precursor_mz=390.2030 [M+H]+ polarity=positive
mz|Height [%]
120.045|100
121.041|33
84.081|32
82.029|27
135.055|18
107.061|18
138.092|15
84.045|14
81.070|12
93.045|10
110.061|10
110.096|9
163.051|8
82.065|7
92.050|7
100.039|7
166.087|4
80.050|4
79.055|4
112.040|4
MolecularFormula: C20H27N3O5. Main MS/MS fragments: 121.041 C6H5N2O+; 120.045 C7H6NO+; 84.081 C5H10N+. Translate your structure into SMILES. O=C(CCc1nc(-c2ccco2)no1)N1CCC(OCC2CCCCO2)CC1. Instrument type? Bruker timsTOF Pro 2. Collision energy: 60 eV. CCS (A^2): 195.4.
